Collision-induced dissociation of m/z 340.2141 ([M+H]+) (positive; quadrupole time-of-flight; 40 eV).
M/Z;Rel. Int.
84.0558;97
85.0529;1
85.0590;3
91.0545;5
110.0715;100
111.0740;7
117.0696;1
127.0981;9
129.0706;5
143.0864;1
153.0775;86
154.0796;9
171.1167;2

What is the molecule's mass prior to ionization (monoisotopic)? 339.2059. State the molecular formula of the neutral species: C19H25N5O. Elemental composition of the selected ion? C19H26N5O+. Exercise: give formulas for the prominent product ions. 153.0775 C6H9N4O+; 129.0706 C10H9+; 127.0981 C5H11N4+; 110.0715 C5H8N3+; 91.0545 C7H7+; 84.0558 C3H6N3+. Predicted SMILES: CC(NC(=O)N1CC2CCCCC21c1ccccc1)c1nncn1C.
